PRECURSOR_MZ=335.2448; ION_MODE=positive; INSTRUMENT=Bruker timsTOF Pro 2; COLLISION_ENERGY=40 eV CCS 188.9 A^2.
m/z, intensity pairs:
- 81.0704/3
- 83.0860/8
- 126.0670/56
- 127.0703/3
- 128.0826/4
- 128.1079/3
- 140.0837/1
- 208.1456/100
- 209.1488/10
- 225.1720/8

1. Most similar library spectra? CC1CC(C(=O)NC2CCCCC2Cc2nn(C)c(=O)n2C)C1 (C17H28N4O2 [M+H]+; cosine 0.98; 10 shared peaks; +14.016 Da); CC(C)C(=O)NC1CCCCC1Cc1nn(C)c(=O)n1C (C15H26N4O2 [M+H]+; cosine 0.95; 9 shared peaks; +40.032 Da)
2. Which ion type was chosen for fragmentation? [M+H]+
3. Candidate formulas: C11H30N10S (-0.1 ppm), C18H30N4O2 (+1.9 ppm), C14H26N10 (+10.0 ppm); 13 CHNOPSFCl formulas within 10 ppm
4. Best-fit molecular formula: C18H30N4O2
5. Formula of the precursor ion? C18H31N4O2+
6. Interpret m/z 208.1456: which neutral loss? C7H13NO
7. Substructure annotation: amide
8. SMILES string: c1(CC2CCCCC2NC(=O)C2CC(C)(C)C2)nn(C)c(=O)n1C
